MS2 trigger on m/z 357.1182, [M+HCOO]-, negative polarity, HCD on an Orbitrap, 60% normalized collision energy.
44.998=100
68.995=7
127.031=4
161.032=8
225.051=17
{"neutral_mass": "312.1198", "formula": "C14H15F3N4O", "groups": "amide, benzene ring, pyrimidine, trifluoromethyl", "smiles": "C(C)NC(=O)CN(C)c1nc(C(F)(F)F)nc2ccccc12"}
